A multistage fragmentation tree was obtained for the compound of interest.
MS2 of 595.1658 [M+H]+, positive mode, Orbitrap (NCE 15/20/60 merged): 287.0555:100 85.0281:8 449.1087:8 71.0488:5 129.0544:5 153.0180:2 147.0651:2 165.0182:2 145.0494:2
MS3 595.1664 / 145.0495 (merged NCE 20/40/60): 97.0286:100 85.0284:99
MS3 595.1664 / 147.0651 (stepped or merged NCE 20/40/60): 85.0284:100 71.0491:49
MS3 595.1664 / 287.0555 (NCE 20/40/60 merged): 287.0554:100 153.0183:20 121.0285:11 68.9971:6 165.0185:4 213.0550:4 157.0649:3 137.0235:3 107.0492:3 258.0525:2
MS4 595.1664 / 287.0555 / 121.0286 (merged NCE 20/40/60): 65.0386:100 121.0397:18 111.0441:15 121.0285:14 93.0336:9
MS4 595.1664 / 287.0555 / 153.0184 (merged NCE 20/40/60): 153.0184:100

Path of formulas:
C27H31O15+, minus C21H22O11 gives C6H9O4+
C27H31O15+, minus C21H20O11 gives C6H11O4+
C27H31O15+, minus C12H20O9 gives C15H11O6+, minus C8H6O4 gives C7H5O2+
C27H31O15+, minus C12H20O9 gives C15H11O6+, minus C8H6O2 gives C7H5O4+
formula: C27H30O15
np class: Shikimates and Phenylpropanoids / Flavonoids / Flavonols
smiles: O1C(C)C(O)C(O)C(O)C1OC1C(Oc2cc(O)c3c(=O)c(O)c(-c4ccc(O)cc4)oc3c2)OC(CO)C(O)C1O
name: kaempferol-7-O-hexosyl(1-2)deoxyhexoside
